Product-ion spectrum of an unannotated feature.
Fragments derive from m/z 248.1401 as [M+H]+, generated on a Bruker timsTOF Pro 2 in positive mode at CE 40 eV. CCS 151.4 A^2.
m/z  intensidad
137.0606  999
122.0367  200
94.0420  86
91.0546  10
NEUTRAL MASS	247.1321
PRECURSOR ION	C13H18N3O2+
FRAGMENTS	137.0606 C8H9O2+
FORMULA	C13H17N3O2
GROUPS	phenol; methoxy; secondary amine; benzene ring; imidazole
SMILES	COc1ccc(CNCCn2ccnc2)cc1O
